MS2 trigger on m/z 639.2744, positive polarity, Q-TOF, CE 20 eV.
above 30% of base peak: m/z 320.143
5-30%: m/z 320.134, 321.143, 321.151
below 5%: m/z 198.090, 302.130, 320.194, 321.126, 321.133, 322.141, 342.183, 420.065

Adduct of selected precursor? [2M+H]+. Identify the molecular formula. C16H18FN3O3. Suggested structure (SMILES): COc1cc(C(=O)N2CC(O)CC2c2cccc(F)c2)nn1C.
